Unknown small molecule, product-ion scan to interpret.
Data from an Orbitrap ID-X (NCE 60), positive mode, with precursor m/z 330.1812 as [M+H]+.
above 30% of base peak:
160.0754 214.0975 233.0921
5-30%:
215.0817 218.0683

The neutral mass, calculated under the [M+H]+ assumption, is 330.1812 - 1.0073 = 329.1739 Da.
We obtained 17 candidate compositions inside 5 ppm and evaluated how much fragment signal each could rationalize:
C18H23N3O3 -0.1 ppm, 100%
C9H25FN7O3P -0.4 ppm, 91%
C10H27N5O5S +1.9 ppm, 66%
C11H23N9OS -2.1 ppm, 83%
C14H27F3NO2P +2.3 ppm, 66%
Formula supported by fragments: C18H23N3O3, -0.1 ppm, RDBE 9.
Assign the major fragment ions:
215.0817 C12H11N2O2+, loss of C6H13NO
214.0975 C12H12N3O+, loss of C6H12O2
Identified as COc1cccc(-c2nc(C(=O)N3CCOCC3(C)C)c(C)[nH]2)c1 (molecular formula C18H23N3O3).
